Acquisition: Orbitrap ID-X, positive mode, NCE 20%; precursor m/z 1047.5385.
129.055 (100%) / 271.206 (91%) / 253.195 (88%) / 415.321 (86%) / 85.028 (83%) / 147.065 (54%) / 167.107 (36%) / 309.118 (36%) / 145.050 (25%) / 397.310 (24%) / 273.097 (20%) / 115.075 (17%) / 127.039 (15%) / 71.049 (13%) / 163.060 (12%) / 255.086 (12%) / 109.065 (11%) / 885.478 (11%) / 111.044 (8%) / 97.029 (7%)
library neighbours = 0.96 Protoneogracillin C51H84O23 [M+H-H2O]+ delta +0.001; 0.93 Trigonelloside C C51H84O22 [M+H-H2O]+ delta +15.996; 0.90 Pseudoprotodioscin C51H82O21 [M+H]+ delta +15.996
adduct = [M+H-H2O]+
formula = C51H84O23
fragments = 273.097 C12H17O7+; 147.065 C6H11O4+; 145.050 C6H9O4+; 129.055 C6H9O3+; 85.028 C4H5O2+
rdbe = 10
class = Lipids and lipid-like molecules > Steroids and steroid derivatives > Steroidal glycosides
np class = Terpenoids > Steroids
groups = alcohol; glycoside; steroid-type tetracycle
smiles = CC(CCC1(O)OC2CC3C4CC=C5CC(OC6OC(CO)C(OC7OC(CO)C(O)C(O)C7O)C(O)C6OC6OC(C)C(O)C(O)C6O)CCC5(C)C4CCC3(C)C2C1C)COC1OC(CO)C(O)C(O)C1O
name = Protodeltonin
